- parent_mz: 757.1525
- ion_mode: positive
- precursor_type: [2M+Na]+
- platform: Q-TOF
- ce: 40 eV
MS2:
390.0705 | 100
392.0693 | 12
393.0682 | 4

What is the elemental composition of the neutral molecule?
C19H17N3OS2
Can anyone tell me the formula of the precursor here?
C38H34N6NaO2S4+
Major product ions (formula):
390.0705 C19H17N3NaOS2+
Unsaturation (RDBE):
13
